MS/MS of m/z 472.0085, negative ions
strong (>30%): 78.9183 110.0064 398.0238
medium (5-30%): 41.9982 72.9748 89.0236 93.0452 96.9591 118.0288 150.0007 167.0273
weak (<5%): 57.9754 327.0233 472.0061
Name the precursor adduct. [M-H]-. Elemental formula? C19H16BrN5O3S. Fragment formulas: 110.0064 C5H4NS-, 93.0452 C5H5N2-, 78.9183 Br-, 72.9748 C2HOS-, 41.9982 CNO-. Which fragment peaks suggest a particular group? 78.9183 = bromide, 41.9982 = cyanate. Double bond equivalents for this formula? 14. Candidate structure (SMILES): Cn1ncc(Br)c1C(=O)Oc1cccc(C=NNC(=O)CSc2ccccn2)c1. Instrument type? Orbitrap ID-X, MSn scans merged into one pseudo-MS2. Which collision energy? merged NCE 20/30/40/60.
